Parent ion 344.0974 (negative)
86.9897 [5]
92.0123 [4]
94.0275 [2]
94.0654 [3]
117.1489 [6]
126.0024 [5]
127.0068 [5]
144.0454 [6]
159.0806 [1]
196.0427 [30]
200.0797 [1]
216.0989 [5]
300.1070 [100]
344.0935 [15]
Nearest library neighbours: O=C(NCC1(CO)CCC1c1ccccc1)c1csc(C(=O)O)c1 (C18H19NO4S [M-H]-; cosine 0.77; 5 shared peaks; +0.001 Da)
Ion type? [M-H]-
What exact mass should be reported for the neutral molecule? 345.1035
Formula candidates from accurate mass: C18H19NO4S (+3.5 ppm), C13H20ClN5O2S (+5.9 ppm), C12H20N5O3PS (+6.5 ppm), C15H17F2NO6 (+6.6 ppm), C15H15N5O5 (-7.7 ppm); 73 CHNOPSFCl formulas within 10 ppm
Provide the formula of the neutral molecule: C18H19NO4S
Mass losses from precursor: CO2 (carbon dioxide) to 300.1070
Functional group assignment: carboxylic acid; amide; alcohol; benzene ring; thiophene
Top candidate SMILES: O=C(O)c1csc(C(=O)NCC2(CO)CCC2c2ccccc2)c1
Instrument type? Bruker timsTOF Pro 2
Which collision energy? stepped 20/40/60 eV
Collision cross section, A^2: 197.9
